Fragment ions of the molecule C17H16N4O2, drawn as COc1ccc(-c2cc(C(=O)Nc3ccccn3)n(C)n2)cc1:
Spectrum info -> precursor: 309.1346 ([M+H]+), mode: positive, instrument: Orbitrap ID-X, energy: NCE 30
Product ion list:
78.0338   4%
96.0443   12%
121.0395   64%
187.0867   4%
189.1022   100%
215.0817   58%
291.1243   51%
309.1346   55%
